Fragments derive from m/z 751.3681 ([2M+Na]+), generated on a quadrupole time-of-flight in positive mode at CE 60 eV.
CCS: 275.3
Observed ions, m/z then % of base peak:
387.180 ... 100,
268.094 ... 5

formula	C21H24N4O2
precursor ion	C42H48N8NaO4+
fragments	387.180 C21H24N4NaO2+
rdbe	12
